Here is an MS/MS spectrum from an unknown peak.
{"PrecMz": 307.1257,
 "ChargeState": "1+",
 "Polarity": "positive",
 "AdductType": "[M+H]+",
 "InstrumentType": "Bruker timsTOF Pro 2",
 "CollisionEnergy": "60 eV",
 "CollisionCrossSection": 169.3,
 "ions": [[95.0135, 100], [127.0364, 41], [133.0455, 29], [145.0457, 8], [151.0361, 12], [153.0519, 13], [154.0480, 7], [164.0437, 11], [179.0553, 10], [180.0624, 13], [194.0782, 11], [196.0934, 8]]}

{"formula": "C16H16F2N2O2", "smiles": "CN1CCC(NC(=O)c2ccoc2)C1c1ccc(F)c(F)c1", "name": "N-[2-(3,4-difluorophenyl)-1-methylpyrrolidin-3-yl]furan-3-carboxamide"}
